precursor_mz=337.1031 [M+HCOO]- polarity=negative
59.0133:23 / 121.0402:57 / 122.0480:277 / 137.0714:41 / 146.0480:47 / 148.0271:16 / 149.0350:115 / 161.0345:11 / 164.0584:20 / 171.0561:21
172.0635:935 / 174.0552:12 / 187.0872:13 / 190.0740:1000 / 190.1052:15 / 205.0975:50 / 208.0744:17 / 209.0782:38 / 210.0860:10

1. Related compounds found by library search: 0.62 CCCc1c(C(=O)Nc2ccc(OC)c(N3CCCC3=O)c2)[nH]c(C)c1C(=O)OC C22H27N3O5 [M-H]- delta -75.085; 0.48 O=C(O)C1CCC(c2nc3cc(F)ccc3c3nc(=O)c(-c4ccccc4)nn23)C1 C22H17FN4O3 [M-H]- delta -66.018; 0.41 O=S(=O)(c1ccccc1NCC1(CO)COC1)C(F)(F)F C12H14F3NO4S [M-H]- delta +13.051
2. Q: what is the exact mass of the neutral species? 292.1059
3. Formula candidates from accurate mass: C8H17N6O4P (0.0 ppm), C17H21ClS (-1.2 ppm), C14H16N2O5 (-3.5 ppm), C10H12F4N6 (-3.6 ppm), C12H15F3N2O3 (+4.9 ppm); 16 CHNOPSFCl formulas within 5 ppm
4. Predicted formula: C14H16N2O5
5. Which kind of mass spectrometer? Orbitrap ID-X
6. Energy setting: NCE 60%
